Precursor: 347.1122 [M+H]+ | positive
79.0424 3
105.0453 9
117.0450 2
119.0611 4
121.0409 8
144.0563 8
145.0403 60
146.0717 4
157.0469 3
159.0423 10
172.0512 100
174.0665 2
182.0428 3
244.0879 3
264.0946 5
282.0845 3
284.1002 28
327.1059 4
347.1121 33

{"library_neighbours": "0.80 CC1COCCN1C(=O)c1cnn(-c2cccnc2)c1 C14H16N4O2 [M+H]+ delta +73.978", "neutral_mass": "346.1041", "candidate_formulas": "C17H13F3N4O (+2.2 ppm), C13H18F4O6 (+2.8 ppm), C11H15FN6O6 (+3.5 ppm); 90 CHNOPSFCl formulas within 10 ppm", "formula": "C17H13F3N4O", "precursor_ion": "C17H14F3N4O+", "smiles": "O=C(NCc1cccc(C(F)(F)F)c1)c1cnn(-c2cccnc2)c1", "name": "1-(pyridin-3-yl)-N-{[3-(trifluoromethyl)phenyl]methyl}-1H-pyrazole-4-carboxamide", "instrument": "Bruker timsTOF Pro 2", "collision_energy": "40 eV", "ccs": "192.6"}
